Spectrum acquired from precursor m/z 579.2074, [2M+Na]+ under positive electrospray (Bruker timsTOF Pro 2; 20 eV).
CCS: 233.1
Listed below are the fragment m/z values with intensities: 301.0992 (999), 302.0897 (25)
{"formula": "C14H18N2O2S"}
